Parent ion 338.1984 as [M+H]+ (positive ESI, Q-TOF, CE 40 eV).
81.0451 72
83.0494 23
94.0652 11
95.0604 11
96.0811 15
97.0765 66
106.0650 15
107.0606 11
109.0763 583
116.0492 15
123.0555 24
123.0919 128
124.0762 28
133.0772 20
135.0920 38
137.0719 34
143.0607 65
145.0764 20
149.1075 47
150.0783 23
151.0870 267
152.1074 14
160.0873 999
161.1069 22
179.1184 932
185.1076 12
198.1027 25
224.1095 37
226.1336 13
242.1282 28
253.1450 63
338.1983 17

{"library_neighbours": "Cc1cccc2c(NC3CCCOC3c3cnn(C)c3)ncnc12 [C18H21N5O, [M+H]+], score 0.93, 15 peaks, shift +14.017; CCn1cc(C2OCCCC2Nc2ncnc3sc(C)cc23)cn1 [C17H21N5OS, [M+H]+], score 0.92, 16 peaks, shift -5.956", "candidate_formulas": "C16H24FN5O2 (-0.8 ppm), C17H28N3O2P (-2.3 ppm), C19H23N5O (+2.6 ppm), C13H25F2N5O3 (-4.2 ppm), C14H23F4N5 (+6.4 ppm); 22 CHNOPSFCl formulas within 10 ppm", "formula": "C19H23N5O", "fragments": "179.1184 C10H15N2O+, 160.0873 C9H10N3+, 151.0870 C8H11N2O+, 123.0919 C7H11N2+, 109.0763 C6H9N2+", "rdbe": "11", "groups": "benzene ring; pyrazole; pyrimidine", "name": "N-[(2R,3S)-2-(1-ethyl-1H-pyrazol-4-yl)oxan-3-yl]-8-methylquinazolin-4-amine", "smiles": "CCn1cc(C2OCCCC2Nc2ncnc3c(C)cccc23)cn1"}
